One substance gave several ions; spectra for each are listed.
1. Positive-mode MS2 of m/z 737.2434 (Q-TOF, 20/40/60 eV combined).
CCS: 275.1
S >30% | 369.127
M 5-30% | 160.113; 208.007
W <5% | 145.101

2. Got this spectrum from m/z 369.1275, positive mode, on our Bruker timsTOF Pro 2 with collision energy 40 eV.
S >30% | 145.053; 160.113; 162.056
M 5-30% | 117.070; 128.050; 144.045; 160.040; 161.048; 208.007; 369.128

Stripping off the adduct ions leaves 368.1181 from 737.2434 as [2M+H]+, 368.1202 from 369.1275 as [M+H]+.
Q: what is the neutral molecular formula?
C20H20N2O3S
Note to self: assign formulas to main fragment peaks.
from the [2M+H]+ precursor, 369.127 C20H21N2O3S+, 208.007 C9H6NO3S+, 160.113 C11H14N+, 145.101 C11H13+
2D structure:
O=c1ccc2cc(S(=O)(=O)N3CCCC3Cc3ccccc3)ccc2[nH]1
